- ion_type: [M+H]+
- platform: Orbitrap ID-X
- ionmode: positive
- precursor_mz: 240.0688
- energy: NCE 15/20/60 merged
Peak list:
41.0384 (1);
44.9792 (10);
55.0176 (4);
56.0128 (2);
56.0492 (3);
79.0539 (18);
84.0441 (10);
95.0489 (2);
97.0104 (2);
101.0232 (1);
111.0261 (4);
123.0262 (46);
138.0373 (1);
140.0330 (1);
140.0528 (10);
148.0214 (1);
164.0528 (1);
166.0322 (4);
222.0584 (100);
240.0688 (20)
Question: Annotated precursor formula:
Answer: C11H14NO3S+
Question: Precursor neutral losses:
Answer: H2O (water) to 222.0584
Question: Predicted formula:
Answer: C11H13NO3S
Question: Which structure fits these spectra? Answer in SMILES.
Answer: C(CC(=O)N1CCc2sccc2C1)C(=O)O
